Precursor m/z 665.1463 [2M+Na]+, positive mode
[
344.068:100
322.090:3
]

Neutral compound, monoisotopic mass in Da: 321.0783
What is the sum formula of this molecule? C14H15N3O4S
Ion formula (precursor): C28H30N6NaO8S2+
What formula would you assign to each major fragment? 344.068 C14H15N3NaO4S+
Instrument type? Bruker timsTOF Pro 2
Collision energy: 60 eV
Collision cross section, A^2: 235.9
